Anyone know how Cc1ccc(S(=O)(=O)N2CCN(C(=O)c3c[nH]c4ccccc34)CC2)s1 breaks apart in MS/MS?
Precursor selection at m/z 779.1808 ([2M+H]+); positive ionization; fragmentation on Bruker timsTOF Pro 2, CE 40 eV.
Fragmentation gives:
144.045	100 C9H6NO+
247.054	7
247.061	8
